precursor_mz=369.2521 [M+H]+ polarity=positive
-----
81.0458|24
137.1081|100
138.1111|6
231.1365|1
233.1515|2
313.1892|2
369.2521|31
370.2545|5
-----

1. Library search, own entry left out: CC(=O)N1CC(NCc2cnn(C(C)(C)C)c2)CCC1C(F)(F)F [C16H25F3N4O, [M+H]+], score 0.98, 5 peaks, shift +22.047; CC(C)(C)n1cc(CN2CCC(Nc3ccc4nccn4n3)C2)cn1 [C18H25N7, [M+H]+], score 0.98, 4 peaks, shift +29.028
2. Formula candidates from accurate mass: C19H28N8 (+3.1 ppm), C13H30F2N8O2 (-3.1 ppm), C17H38Cl2N4 (-6.9 ppm), C13H33ClN8O2 (+9.0 ppm); 29 CHNOPSFCl formulas within 10 ppm
3. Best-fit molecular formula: C19H28N8
4. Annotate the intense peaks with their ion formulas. 137.1081 C8H13N2+, 81.0458 C4H5N2+
5. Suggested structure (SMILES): Cc1nc(N2CCN(Cc3cnn(C(C)(C)C)c3)CC2)c2cnn(C)c2n1
6. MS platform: Bruker timsTOF Pro 2
7. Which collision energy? 20 eV
8. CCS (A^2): 203.3
